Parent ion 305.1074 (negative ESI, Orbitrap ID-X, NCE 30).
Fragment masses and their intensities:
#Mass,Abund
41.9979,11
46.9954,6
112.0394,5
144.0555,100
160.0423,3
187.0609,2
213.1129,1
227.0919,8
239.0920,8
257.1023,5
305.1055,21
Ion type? [M-H]-. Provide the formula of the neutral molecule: C14H18N4O2S. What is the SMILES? CSCCC(CO)NC(=O)c1cc(-c2ccccn2)n[nH]1.
